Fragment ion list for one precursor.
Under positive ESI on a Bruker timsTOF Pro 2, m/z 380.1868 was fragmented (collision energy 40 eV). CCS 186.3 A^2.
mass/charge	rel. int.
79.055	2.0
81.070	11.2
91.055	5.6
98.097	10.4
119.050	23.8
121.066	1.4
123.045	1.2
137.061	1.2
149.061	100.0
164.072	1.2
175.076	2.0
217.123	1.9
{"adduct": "[M+H]+", "formula": "C23H25NO4", "smiles": "N(CC1(c2ccc3c(c2)OCCO3)CCCC1)C(=O)C1Cc2ccccc2O1"}
